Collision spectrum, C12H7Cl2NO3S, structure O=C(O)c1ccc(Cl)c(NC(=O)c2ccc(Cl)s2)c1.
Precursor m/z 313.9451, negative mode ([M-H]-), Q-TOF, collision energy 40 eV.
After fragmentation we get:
strong (>30%): 80.9813 [C4HS-] 151.9910 [C7H3ClNO-]
medium (5-30%): 116.9566 [C4H2ClS-]
CCS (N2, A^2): 162.7
